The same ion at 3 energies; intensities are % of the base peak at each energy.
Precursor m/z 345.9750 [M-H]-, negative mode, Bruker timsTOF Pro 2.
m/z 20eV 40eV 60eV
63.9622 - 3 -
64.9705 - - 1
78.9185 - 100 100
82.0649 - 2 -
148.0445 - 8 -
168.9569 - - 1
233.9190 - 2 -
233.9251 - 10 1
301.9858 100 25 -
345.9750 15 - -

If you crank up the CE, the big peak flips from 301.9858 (C11H13BrNO2S-) to 78.9185 (Br-).
1. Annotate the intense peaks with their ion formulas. 301.9858 C11H13BrNO2S-, 78.9185 Br-
2. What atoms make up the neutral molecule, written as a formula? C12H14BrNO4S
3. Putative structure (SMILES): O=C(O)c1ccc(S(=O)(=O)NC2CCCC2)c(Br)c1
